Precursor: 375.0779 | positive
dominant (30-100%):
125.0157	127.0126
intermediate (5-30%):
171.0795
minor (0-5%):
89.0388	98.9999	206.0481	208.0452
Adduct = [M+H]+
Neutral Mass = 374.0701
Candidate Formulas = C21H11FN2O4 (+0.9 ppm), C18H16Cl2N4O (+1.4 ppm), C15H17Cl2FN4O2 (-1.7 ppm), C15H13F3N2O6 (-5.2 ppm), C15H16ClFN2O6 (+6.8 ppm); 179 CHNOPSFCl formulas within 10 ppm
Formula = C18H16Cl2N4O
Fragments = 206.0481 C10H9ClN3+, 125.0157 C7H6Cl+, 89.0388 C7H5+
Groups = amide; benzene ring; pyridine; pyrazole; aryl chloride
Smiles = Cc1cc(C)n(-c2ccc(Cl)c(C(=O)NCc3ccc(Cl)cc3)n2)n1
Instrument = Bruker timsTOF Pro 2
Collision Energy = 40 eV
Ccs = 191.4
